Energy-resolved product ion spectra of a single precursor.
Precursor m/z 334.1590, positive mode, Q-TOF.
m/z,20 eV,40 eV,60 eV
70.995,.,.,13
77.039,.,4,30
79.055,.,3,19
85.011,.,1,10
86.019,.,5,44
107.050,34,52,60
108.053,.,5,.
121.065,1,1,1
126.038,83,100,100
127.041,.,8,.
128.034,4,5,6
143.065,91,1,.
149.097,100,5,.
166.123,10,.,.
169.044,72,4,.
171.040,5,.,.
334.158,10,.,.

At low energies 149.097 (C10H13O+) dominates the spectrum; 126.038 (C6H8NS+) does so at high energies.
adduct	[M+H]+
fragments	169.044 C7H9N2OS+; 166.123 C10H16NO+; 149.097 C10H13O+; 143.065 C6H11N2S+; 126.038 C6H8NS+; 107.050 C7H7O+; 79.055 C6H7+; 77.039 C6H5+
formula	C17H23N3O2S
smiles	C(C)(C)Oc1ccccc1CNC(=O)NCc1nc(C)c(C)s1
name	3-[(4,5-dimethyl-1,3-thiazol-2-yl)methyl]-1-{[2-(propan-2-yloxy)phenyl]methyl}urea
